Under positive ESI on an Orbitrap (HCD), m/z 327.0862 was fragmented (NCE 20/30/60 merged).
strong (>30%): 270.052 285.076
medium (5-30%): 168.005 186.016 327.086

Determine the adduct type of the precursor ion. [M+H]+. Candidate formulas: C7H18F3N4O3PS (0.0 ppm), C18H14O6 (-0.4 ppm), C11H14N6O4S (-2.5 ppm), C16H14ClF3N2 (-2.6 ppm), C10H12FN8O2P (-4.8 ppm); 45 CHNOPSFCl formulas within 5 ppm. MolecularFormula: C18H14O6. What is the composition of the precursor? C18H15O6+. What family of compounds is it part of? Flavonoids. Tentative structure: COc1c(OC(C)=O)cc(O)c2c(=O)cc(-c3ccccc3)oc12.
